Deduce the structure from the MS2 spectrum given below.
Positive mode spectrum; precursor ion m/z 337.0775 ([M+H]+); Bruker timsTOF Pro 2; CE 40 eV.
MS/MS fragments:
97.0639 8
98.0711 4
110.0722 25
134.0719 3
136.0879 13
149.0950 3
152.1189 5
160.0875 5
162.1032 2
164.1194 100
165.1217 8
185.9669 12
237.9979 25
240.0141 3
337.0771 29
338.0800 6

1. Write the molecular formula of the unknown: C13H17BrN6
2. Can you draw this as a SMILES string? n1cn(C)c(CC2CCN(c3ncc(Br)cn3)CC2)n1
